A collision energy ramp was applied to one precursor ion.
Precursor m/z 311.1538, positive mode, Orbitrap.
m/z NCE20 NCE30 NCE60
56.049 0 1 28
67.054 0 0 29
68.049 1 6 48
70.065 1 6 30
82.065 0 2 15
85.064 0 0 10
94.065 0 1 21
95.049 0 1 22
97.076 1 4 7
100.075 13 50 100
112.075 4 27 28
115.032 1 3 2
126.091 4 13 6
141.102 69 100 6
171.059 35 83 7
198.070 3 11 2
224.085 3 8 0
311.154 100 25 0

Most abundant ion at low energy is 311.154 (C14H23N4O2S+); at high energy it is 100.075 (C5H10NO+).
What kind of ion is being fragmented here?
[M+H]+
Q: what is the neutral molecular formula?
C14H22N4O2S
Elucidated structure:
C1CC(c2nsc(N3CC(N4CCOCC4)C3)n2)CCO1
